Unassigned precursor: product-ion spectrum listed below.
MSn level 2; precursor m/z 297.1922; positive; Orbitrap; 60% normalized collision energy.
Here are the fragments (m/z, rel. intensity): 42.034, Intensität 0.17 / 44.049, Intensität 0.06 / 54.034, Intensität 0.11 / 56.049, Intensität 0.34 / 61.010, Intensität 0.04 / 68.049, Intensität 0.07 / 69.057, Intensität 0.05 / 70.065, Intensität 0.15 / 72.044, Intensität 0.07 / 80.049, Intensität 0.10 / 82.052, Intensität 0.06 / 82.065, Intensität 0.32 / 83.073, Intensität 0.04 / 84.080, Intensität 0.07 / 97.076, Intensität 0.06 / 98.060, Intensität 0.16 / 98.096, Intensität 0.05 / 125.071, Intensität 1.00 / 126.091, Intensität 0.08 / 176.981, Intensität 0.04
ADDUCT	[M+H]+
FRAGMENTS	125.071 C6H9N2O+, 82.065 C5H8N+, 56.049 C3H6N+
FORMULA	C14H24N4O3
RDBE	5
SMILES	CON1CCC(CC(=O)NC(C)c2nn(C)cc2O)CC1
